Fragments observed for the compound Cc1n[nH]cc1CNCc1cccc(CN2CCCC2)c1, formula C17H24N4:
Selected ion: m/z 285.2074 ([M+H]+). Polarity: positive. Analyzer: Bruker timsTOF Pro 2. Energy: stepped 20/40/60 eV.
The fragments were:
77.0386:30[C6H5+] 79.0542:25[C6H7+] 95.0603:11[C5H7N2+] 103.0545:21[C8H7+] 105.0700:100[C8H9+] 120.0816:4[C8H10N+] 169.0771:3[C11H9N2+] 170.0850:4[C11H10N2+] 185.1077:13[C12H13N2+] 191.1549:44[C12H19N2+] 214.1345:18[C13H16N3+] 285.2081:79[C17H25N4+]
CCS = 160.9
